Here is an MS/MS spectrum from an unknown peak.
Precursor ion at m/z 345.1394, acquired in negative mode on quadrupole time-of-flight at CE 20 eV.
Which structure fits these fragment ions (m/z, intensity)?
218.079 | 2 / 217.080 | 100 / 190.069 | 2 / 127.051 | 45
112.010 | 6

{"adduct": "[M-H]-", "formula": "C17H22N4O2S", "smiles": "CC(=O)NCCNC(=O)Nc1nc(C)c(Cc2cccc(C)c2)s1"}
